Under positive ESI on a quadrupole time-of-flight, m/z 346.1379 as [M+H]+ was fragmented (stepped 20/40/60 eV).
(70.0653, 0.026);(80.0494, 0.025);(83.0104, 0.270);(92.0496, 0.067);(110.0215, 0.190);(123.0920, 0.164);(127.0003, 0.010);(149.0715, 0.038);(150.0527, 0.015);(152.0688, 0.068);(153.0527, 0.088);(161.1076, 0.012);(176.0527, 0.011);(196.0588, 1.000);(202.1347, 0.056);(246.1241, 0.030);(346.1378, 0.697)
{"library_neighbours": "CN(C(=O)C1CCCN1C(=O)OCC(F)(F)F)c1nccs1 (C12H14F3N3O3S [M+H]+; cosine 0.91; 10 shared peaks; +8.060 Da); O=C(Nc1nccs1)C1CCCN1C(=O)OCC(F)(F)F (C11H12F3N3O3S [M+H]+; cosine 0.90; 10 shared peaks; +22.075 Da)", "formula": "C15H18F3N3O3", "fragments": "196.0588 C7H9F3NO2+; 152.0688 C6H9F3N+; 123.0920 C7H11N2+; 110.0215 C3H3F3N+; 83.0104 C2H2F3+", "smiles": "CN(Cc1ccccn1)C(=O)C1CCCN1C(=O)OCC(F)(F)F"}
